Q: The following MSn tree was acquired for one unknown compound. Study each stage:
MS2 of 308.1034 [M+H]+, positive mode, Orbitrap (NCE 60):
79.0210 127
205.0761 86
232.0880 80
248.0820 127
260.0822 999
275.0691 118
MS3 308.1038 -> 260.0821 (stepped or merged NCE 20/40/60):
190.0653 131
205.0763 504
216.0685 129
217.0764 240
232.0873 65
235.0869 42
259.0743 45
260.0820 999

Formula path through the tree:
C17H14N3O3+ -(CH4O2)-> C16H10N3O+
Q: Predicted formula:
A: C17H13N3O3
Q: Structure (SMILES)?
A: COc1ccc2[nH]c(O)c(-c3[nH]c4ccccc4c3N=O)c2c1
